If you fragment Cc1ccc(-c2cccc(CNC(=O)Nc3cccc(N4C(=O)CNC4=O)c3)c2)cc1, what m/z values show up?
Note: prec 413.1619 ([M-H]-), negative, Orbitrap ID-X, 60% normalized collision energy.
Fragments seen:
MZ  rel. int.  annotation
41.9981  1.00  CNO-
53.9981  0.03  C2NO-
81.9930  0.14  C3NO2-
99.0196  0.07  C3H3N2O2-
107.0611  0.18  C6H7N2-
117.0455  0.08  C7H5N2-
133.0404  0.33  C7H5N2O-
147.0561  0.41  C8H7N2O-
149.0355  0.03
190.0620  0.28  C9H8N3O2-
